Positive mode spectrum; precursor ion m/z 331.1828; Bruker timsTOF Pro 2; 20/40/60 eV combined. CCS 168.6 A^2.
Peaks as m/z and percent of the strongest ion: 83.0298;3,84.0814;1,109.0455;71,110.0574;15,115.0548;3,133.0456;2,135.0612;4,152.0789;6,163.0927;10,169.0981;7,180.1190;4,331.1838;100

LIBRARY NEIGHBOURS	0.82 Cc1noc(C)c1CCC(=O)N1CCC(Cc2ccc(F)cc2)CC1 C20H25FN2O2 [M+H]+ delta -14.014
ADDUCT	[M+H]+
NEUTRAL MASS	330.1744
FORMULA	C19H23FN2O2
PRECURSOR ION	C19H24FN2O2+
DIAGNOSTIC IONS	109.0455 = fluorobenzyl
SMILES	Cc1noc(C)c1CCC(=O)NCC1(c2ccc(F)cc2)CCC1
NAME	3-(3,5-dimethyl-1,2-oxazol-4-yl)-N-{[1-(4-fluorophenyl)cyclobutyl]methyl}propanamide
